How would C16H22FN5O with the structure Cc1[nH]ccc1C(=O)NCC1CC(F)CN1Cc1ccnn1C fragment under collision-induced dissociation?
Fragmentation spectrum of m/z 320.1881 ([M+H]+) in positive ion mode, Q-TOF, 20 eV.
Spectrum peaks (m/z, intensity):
320.1888=100 = C16H23FN5O+
108.0452=51 = C6H6NO+
213.1520=50 = C10H18FN4+
202.0985=37 = C11H12N3O+
176.1193=33
95.0615=17
196.1253=11 = C10H15FN3+
145.0780=4 = C6H10FN2O+
